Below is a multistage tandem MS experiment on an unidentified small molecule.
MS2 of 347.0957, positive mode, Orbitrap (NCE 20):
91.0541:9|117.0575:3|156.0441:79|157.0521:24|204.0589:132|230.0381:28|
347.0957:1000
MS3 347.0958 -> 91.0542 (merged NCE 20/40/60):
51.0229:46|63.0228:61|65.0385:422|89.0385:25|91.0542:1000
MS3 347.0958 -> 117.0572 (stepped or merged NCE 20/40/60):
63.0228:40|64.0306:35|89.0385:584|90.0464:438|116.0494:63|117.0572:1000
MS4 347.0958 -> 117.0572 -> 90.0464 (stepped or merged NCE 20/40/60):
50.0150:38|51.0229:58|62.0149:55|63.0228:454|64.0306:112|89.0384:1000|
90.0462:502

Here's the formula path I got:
C19H15N4OS+ -(C12H8N4OS)-> C7H7+
C19H15N4OS+ -(C11H8N3OS)-> C8H7N+ -(CHN)-> C7H6+
1. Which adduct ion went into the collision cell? [M+H]+
2. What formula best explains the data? C19H14N4OS
3. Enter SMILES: c1ccc(Cc2nnc3n2N=C(c2cc4ccccc4o2)CS3)cc1
